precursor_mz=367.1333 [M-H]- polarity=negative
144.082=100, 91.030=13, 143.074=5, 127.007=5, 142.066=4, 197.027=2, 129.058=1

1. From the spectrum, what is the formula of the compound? C20H21ClN4O
2. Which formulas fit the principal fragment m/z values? 144.082 C10H10N-; 143.074 C10H9N-; 142.066 C10H8N-; 127.007 C5H4ClN2-; 91.030 C5H3N2-
3. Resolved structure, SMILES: O=C(c1cc2c(C)c(C)ccc2[nH]1)N1CCN(c2ncccc2Cl)CC1
4. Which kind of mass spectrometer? Bruker timsTOF Pro 2
5. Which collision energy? 60 eV
6. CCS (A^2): 198.0
